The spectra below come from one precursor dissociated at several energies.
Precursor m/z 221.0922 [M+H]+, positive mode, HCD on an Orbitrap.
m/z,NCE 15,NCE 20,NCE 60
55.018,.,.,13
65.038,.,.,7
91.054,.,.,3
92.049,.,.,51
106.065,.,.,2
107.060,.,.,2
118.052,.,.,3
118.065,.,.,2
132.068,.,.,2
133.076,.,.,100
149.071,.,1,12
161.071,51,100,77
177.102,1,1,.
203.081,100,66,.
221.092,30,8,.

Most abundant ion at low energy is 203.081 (C11H11N2O2+); at high energy it is 133.076 (C8H9N2+).
Question: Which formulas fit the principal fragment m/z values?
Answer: 203.081 C11H11N2O2+, 161.071 C9H9N2O+, 149.071 C8H9N2O+, 133.076 C8H9N2+, 55.018 C3H3O+
Question: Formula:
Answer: C11H12N2O3
Question: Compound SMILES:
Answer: Cn1c(=O)n(CCC(=O)O)c2ccccc21
